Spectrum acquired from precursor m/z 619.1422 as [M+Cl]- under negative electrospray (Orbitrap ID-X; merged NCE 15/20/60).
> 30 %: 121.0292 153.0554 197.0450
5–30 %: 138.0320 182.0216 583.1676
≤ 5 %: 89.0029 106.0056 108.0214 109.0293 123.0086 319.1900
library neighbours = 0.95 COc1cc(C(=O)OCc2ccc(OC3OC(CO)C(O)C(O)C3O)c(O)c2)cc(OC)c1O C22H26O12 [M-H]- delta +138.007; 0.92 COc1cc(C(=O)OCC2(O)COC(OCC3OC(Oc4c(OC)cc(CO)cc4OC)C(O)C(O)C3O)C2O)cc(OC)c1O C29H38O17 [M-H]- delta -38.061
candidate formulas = C26H32O15 (-2.3 ppm), C36H31ClF2OS (-4.1 ppm), C27H24N10O4S (+4.3 ppm); 400 CHNOPSFCl formulas within 5 ppm
formula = C26H32O15
class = Hydrolyzable tannins
smiles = COc1cc(C(=O)OCC2(O)COC(OC3C(Oc4ccc(O)cc4)OC(CO)C(O)C3O)C2O)cc(OC)c1O
name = Seguinoside F
